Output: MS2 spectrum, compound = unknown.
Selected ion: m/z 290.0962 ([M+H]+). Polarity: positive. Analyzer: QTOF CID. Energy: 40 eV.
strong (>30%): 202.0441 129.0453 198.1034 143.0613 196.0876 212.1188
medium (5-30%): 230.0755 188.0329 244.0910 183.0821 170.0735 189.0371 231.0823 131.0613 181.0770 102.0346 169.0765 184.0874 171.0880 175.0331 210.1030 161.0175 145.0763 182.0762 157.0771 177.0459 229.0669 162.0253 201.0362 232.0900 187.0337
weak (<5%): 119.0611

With [M+H]+ as the ion type, we get M = 290.0962 - 1.0073 = 289.0889.
Q: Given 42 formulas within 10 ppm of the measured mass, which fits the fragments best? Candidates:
C14H15N3O2S +1.5 ppm, 93%
C11H13F2N3O4 +5.2 ppm, 63%
C6H14ClF2N7O2 +8.2 ppm, 69%
C14H12FN3O3 +9.2 ppm, 77%
C7H20N3O5PS +9.7 ppm, 63%
Fragment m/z 244.0910 (C13H14N3S+) is derivable from C14H15N3O2S only; C14H12FN3O3 lacks the atoms for it.
The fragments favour C14H15N3O2S (+1.5 ppm; RDBE 9).
Peak-by-peak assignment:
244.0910 C13H14N3S+, loss of formic acid (or H2O + CO) (CH2O2)
230.0755 C12H12N3S+, loss of acetic acid (C2H4O2)
202.0441 C10H8N3S+, loss of C4H8O2
198.1034 C12H12N3+, loss of C2H4O2S
196.0876 C12H10N3+, loss of C2H6O2S
131.0613 C8H7N2+, loss of C6H9NO2S
129.0453 C8H5N2+, loss of C6H11NO2S
Which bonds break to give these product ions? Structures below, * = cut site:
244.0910 *CSc1nc2ccccc2nc1N1CCCC1
230.0755 *Sc1nc2ccccc2nc1N1CCCC1
198.1034 *c1nc2ccccc2nc1N1CCCC1
196.0876 *c1nc2ccccc2nc1N1CCCC1
The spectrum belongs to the C14H15N3O2S compound O=C(O)CSc1nc2ccccc2nc1N1CCCC1.
